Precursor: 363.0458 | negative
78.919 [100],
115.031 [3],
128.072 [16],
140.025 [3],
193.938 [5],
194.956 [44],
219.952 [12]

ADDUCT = [M-H]-
FORMULA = C15H17BrN4O2
FRAGMENTS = 219.952 C8H3BrN3-, 194.956 C7H4BrN2-, 115.031 C7H3N2-, 78.919 Br-
DIAGNOSTIC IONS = 78.919 = bromide
SMILES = CNC(=O)C1CCCCN1C(=O)c1n[nH]c2ccc(Br)cc12
INSTRUMENT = Bruker timsTOF Pro 2
COLLISION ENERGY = 60 eV
CCS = 177.9
